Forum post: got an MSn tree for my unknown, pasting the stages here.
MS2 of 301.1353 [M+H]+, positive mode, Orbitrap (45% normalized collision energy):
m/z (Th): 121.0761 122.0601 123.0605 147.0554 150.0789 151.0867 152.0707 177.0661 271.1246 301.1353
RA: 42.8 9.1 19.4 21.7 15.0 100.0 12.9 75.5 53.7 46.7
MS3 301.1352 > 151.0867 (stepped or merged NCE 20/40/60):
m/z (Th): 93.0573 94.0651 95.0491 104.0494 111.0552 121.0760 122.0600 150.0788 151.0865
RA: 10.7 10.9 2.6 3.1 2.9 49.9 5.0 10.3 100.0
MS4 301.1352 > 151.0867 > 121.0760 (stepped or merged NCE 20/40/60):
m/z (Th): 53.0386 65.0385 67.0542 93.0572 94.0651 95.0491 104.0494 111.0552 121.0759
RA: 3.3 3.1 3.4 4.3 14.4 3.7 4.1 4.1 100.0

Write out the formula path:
C17H18FN2O2+ -(C9H7FO)-> C8H11N2O+ -(CH2O)-> C7H9N2+
Formula	C17H17FN2O2
Smiles	CC(C(=O)Nc1cnc2c(c1)COCC2)c1cccc(F)c1
